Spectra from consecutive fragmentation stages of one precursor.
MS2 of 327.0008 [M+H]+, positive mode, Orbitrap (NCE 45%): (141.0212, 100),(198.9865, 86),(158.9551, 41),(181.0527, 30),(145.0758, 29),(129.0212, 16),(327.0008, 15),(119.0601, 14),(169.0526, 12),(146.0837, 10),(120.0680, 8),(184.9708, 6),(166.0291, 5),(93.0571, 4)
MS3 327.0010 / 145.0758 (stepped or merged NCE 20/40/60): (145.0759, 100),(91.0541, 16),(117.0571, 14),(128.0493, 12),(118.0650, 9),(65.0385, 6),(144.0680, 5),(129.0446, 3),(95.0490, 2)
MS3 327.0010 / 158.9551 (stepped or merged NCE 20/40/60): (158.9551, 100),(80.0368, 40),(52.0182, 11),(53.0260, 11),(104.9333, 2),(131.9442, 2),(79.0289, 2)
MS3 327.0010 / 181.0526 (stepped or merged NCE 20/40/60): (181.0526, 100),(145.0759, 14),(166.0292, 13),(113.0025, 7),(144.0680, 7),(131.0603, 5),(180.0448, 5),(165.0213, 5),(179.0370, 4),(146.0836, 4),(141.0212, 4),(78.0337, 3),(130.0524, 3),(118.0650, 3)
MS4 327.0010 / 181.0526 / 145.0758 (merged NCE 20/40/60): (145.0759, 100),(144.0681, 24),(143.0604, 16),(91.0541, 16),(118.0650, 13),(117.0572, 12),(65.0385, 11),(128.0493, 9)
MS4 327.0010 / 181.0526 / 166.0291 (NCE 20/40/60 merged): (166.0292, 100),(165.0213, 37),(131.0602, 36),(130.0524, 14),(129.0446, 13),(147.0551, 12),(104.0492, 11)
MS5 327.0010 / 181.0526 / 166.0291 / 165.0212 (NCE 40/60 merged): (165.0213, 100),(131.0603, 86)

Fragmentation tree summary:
C12H13BrClN4+, minus C3H4BrClN2 gives C9H9N2+
C12H13BrClN4+, minus C8H9ClN2 gives C4H4BrN2+
C12H13BrClN4+, minus C3H3BrN2 gives C9H10ClN2+, minus ClH gives C9H9N2+
C12H13BrClN4+, minus C3H3BrN2 gives C9H10ClN2+, minus CH3 gives C8H7ClN2+, minus H gives C8H6ClN2+
Formula: C12H12BrClN4
Smiles: Clc1cnccc1N1CC(Cn2cc(Br)cn2)C1
